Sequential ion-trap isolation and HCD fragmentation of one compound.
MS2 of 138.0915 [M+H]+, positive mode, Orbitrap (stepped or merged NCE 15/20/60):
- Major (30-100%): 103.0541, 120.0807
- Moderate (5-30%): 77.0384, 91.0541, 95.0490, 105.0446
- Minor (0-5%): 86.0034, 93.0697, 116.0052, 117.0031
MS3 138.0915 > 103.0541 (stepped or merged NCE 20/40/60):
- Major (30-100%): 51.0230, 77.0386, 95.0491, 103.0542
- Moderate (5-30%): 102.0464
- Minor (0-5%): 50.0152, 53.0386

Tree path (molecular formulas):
C8H12NO+ -(H5NO)-> C8H7+
Formula: C8H11NO
Name: 2-Amino-1-phenylethanol
Smiles: NCC(O)c1ccccc1
